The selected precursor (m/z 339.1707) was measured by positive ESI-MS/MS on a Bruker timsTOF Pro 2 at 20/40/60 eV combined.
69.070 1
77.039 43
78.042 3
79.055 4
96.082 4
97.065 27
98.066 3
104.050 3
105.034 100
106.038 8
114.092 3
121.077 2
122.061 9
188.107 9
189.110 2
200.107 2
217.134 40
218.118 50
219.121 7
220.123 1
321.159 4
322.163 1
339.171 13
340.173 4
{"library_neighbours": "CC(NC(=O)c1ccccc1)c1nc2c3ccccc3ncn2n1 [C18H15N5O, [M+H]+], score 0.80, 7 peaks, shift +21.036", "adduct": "[M+H]+", "neutral_mass": "338.1630", "formula": "C20H22N2O3", "smiles": "O=C(NCC1(NC(=O)c2ccccc2)CCOCC1)c1ccccc1"}
